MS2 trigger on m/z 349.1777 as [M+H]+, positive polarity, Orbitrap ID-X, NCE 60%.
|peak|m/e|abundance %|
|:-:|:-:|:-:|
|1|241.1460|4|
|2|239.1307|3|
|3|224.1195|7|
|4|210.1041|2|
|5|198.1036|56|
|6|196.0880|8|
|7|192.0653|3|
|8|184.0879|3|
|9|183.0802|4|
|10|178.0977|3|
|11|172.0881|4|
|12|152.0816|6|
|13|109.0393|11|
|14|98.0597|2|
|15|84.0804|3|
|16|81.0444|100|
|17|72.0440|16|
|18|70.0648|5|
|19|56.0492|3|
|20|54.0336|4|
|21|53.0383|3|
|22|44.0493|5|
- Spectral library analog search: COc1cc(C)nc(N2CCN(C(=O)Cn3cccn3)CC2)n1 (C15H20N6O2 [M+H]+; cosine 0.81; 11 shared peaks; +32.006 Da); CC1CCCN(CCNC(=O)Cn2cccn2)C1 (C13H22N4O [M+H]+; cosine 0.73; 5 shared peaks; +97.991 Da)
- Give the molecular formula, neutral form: C16H21FN6O2
- Peak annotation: 198.1036 C9H13FN3O+, 196.0880 C9H11FN3O+, 109.0393 C5H5N2O+, 81.0444 C4H5N2+, 72.0440 C3H6NO+
- Proposed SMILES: CC(C)c1nc(N2CCN(C(=O)Cn3cccn3)CC2)[nH]c(=O)c1F
